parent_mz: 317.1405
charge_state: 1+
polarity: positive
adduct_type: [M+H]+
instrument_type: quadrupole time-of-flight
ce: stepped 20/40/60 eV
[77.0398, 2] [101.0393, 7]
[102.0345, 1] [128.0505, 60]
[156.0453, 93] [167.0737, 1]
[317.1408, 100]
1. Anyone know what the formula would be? C19H16N4O
2. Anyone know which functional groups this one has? amide, benzene ring, pyridine, imidazole
3. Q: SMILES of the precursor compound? CCn1c(NC(=O)c2cccc3cccnc23)nc2ccccc21
